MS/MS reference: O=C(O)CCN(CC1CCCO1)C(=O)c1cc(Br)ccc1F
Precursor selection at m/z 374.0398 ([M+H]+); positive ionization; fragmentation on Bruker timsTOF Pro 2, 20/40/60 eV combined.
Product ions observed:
strong (>30%): [200.9359,374.0398]
medium (5-30%): [172.9403,271.9721,314.0197,356.0296]
weak (<5%): [85.0653,94.0218,96.0807,111.0809,114.0919,229.9614]
CCS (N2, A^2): 172.8
